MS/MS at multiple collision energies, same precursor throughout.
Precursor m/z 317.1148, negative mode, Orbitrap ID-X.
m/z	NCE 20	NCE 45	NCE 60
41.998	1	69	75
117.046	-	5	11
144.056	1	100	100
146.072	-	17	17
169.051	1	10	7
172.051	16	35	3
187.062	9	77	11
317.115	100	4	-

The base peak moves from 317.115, C17H13N6O-, at the lowest energy to 144.056, C8H6N3-, at the highest.
{"adduct": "[M-H]-", "fragments": "187.062 C9H7N4O-, 172.051 C9H6N3O-, 146.072 C8H8N3-, 144.056 C8H6N3-, 117.046 C7H5N2-, 41.998 CNO-", "formula": "C17H14N6O", "smiles": "O=C(NCc1nc2ccccc2[nH]1)c1cc(-c2ccncc2)n[nH]1"}
